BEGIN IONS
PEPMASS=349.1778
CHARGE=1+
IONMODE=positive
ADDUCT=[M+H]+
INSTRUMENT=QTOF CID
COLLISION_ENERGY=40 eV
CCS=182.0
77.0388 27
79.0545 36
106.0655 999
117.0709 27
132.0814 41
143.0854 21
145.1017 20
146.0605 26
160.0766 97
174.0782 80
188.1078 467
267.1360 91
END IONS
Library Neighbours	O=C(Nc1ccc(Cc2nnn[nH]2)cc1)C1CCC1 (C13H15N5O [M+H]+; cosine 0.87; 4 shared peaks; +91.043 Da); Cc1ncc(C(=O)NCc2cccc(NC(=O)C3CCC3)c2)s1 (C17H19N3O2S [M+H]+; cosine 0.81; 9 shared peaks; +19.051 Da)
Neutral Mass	348.1699
Formula	C19H20N6O
Smiles	O=C(Nc1cccc(CNc2cncc(-n3cccn3)n2)c1)C1CCC1
